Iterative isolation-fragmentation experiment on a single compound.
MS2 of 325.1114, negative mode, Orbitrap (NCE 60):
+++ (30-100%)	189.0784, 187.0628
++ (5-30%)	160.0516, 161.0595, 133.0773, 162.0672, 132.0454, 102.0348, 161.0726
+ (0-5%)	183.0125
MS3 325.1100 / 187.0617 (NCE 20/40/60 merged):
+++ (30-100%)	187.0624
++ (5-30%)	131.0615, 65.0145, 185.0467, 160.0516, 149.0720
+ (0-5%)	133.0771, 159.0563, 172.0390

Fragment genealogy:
C17H14FN4O2-, minus C8H7FO gives C9H7N4O-
adduct	[M-H]-
formula	C17H15FN4O2
smiles	O=C(Cc1ccccc1F)N1CCc2c(nc3cc[nH]n3c2=O)C1
